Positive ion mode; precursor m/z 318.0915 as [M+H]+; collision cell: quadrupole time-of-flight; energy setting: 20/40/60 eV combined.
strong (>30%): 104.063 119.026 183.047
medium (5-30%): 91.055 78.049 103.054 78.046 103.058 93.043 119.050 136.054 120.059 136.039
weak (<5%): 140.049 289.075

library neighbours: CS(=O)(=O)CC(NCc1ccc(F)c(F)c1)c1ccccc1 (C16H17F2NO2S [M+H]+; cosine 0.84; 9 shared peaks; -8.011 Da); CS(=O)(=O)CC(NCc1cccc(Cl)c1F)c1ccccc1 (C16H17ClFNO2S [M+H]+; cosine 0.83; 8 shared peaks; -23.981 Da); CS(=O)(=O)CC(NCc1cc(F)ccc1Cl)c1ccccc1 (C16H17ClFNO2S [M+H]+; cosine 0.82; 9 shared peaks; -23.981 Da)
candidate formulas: C15H15N3O3S (+2.6 ppm), C9H18Cl2FN5O2 (+6.5 ppm), C12H19N3O3S2 (-8.1 ppm), C15H18ClF2NS (+8.1 ppm); 59 CHNOPSFCl formulas within 10 ppm
formula: C15H15N3O3S
fragments: 183.047 C9H11O2S+; 104.063 C8H8+; 103.054 C8H7+; 91.055 C7H7+; 78.046 C6H6+
groups: amide, sulfone, nitrile, benzene ring
smiles: CS(=O)(=O)CC(NC(=O)c1cc(C#N)c[nH]1)c1ccccc1
